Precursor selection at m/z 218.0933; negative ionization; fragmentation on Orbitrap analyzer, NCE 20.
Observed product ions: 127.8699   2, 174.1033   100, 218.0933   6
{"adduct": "[M-H]-", "candidate_formulas": "C11H13N3O2 (-0.9 ppm), C6H14ClN7 (+3.0 ppm)", "formula": "C11H13N3O2", "precursor_ion": "C11H12N3O2-", "fragments": "174.1033 C10H12N3-", "rdbe": "7", "name": "1-Isopropyl-6-methyl-1H-pyrazolo[3,4-b]pyridine-4-carboxylic acid", "smiles": "CC(C)n1ncc2c(C(=O)O)cc(C)nc21"}
